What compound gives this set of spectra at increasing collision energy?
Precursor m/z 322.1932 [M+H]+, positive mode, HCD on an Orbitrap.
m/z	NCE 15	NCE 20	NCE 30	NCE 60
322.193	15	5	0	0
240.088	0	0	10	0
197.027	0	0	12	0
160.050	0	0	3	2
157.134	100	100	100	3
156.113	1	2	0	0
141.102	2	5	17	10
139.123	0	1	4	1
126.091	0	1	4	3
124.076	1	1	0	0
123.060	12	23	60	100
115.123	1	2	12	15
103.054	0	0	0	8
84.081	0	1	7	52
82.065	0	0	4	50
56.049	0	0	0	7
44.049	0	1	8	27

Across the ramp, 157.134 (C8H17N2O+) is the base peak at the low end and 123.060 (C8H8F+) at the high end.
{"fragments": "157.134 C8H17N2O+; 141.102 C7H13N2O+; 123.060 C8H8F+; 115.123 C6H15N2+; 84.081 C5H10N+; 82.065 C5H8N+; 44.049 C2H6N+", "formula": "C17H24FN3O2", "smiles": "CC(=O)N1CCC(CN(C)C(=O)NCc2ccc(F)c(C)c2)C1"}
